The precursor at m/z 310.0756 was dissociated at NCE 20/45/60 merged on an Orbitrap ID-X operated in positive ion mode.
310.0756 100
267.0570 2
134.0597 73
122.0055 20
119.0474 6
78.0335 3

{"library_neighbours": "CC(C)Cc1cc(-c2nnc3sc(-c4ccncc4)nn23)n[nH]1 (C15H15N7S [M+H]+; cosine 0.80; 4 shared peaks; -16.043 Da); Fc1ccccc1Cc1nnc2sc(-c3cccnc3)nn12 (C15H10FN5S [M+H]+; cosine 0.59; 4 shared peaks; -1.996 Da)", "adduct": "[M+H]+", "neutral_mass": "309.0684", "formula": "C15H11N5OS", "smiles": "COc1cccc(-c2nnc3sc(-c4cccnc4)nn23)c1"}
